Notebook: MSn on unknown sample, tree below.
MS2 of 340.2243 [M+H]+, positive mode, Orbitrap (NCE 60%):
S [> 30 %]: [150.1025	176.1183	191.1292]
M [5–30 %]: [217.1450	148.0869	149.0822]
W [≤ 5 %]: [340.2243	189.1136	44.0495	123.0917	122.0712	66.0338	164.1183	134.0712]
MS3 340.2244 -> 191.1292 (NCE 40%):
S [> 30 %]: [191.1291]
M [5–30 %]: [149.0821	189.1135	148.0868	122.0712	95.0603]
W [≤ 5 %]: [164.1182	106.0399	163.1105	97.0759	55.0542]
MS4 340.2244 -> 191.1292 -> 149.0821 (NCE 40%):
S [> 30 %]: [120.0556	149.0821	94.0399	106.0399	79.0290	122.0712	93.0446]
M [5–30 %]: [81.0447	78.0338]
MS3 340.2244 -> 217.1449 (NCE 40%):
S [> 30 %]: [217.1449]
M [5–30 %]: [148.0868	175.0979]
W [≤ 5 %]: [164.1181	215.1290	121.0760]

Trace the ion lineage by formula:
C18H26N7+ -(C8H11N3)-> C10H15N4+ -(C3H6)-> C7H9N4+
C18H26N7+ -(C6H9N3)-> C12H17N4+
Best-fit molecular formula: C18H25N7. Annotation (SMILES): Cc1ncnc(N2CCN(c3ccnc(N4CCCC4)n3)CC2)c1C.
